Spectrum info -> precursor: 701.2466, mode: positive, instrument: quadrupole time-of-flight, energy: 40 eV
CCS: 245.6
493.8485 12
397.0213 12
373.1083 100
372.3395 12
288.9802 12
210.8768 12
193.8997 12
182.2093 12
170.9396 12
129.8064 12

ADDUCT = [2M+H]+
FORMULA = C21H19ClN2O
